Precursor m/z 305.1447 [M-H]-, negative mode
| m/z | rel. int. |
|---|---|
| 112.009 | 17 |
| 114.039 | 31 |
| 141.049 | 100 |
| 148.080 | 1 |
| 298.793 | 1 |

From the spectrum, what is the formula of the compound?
C15H22N4OS
Substructure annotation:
nitrile, urea, thiazole
What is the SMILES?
O=C(NCC1CCC(C#N)CC1)Nc1nc(CC)c(C)s1
Instrument:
Bruker timsTOF Pro 2
Energy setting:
40 eV
Collision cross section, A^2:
194.2
